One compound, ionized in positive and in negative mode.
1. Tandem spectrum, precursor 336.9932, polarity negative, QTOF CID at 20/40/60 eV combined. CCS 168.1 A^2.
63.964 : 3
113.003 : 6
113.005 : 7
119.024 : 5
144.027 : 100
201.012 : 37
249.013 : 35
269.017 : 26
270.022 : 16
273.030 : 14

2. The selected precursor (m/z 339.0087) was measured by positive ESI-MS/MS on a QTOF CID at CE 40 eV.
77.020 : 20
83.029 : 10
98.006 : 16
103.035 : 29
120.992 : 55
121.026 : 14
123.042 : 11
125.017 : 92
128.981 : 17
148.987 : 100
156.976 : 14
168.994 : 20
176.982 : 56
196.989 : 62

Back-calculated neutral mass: 338.0005 from 336.9932 as [M-H]-; 338.0014 from 339.0087 as [M+H]+.
1. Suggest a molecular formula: C11H9F3N2O3S2
2. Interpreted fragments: from the [M-H]- precursor, 273.030 C11H8F3N2OS-; 63.964 O2S-
3. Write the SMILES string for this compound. O=S1(=O)CC(c2nc(-c3ccsc3)no2)C(C(F)(F)F)C1
